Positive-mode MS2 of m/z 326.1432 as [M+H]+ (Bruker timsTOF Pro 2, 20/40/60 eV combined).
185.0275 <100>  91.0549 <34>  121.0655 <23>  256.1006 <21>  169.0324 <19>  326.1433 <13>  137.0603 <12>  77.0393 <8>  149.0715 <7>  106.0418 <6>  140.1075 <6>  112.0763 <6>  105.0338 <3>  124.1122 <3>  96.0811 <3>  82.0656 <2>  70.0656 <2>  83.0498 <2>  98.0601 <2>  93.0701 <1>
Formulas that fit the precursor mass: C9H20F5N5S (-0.1 ppm), C16H23NO4S (+3.5 ppm), C11H21ClF5N3 (+4.6 ppm), C12H25FN3O2PS (-9.2 ppm); 37 CHNOPSFCl formulas within 10 ppm. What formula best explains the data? C16H23NO4S. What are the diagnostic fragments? 77.0393 = phenyl. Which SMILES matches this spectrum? COc1ccc(S(=O)(=O)N(CC2CCOC2)C2CC2)cc1C.
